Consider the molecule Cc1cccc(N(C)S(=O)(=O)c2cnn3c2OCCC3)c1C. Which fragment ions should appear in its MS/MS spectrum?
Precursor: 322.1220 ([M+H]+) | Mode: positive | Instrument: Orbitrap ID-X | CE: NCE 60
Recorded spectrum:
m/e | Abundance
69.0448 | 74
70.0289 | 26
71.0605 | 46
79.0543 | 39
85.0398 | 28
91.0545 | 25
95.0242 | 28
96.0320 | 37
97.0398 | 211
105.0700 | 100
118.0781 | 91
120.0811 | 1000
124.0634 | 344
125.0712 | 96
134.0968 | 297
135.1047 | 741
